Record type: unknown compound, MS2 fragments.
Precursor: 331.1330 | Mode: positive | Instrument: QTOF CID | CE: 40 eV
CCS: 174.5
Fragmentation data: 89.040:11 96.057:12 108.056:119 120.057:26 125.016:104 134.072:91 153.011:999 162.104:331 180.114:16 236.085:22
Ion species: [M+H]+. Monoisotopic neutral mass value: 330.1247. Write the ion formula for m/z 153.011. C8H6ClO+. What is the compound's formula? C17H19ClN4O. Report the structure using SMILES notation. Cc1ccc(C(=O)NC2CCCN(c3cccnn3)C2)c(Cl)c1.
